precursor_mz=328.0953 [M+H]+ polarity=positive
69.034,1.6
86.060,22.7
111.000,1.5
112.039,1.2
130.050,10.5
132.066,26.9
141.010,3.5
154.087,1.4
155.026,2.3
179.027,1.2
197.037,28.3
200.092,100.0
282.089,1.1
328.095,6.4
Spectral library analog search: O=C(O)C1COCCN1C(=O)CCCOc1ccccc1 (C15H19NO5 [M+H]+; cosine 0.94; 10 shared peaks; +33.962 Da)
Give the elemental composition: C15H18ClNO5
Report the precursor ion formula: C15H19ClNO5+
SMILES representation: c1ccc(OCCCC(=O)N2CCOCC2C(=O)O)c(Cl)c1
Instrument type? Bruker timsTOF Pro 2
Collision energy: stepped 20/40/60 eV
Collision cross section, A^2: 172.4
